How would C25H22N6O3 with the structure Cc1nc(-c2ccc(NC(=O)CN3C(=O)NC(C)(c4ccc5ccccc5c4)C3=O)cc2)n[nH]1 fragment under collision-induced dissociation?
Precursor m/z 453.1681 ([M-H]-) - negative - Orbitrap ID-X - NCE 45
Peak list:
add_peak(41.998, 12)[CNO-] add_peak(173.083, 23)[C9H9N4-] add_peak(183.067, 13)[C10H7N4-] add_peak(196.077, 15)[C13H10NO-] add_peak(199.062, 19)[C10H7N4O-] add_peak(213.078, 33)[C11H9N4O-] add_peak(223.051, 16)[C13H7N2O2-] add_peak(228.089, 7)[C11H10N5O-] add_peak(230.105, 12)[C11H12N5O-] add_peak(239.083, 8)[C14H11N2O2-] add_peak(256.084, 100)[C12H10N5O2-] add_peak(438.146, 10)[C24H18N6O3-]
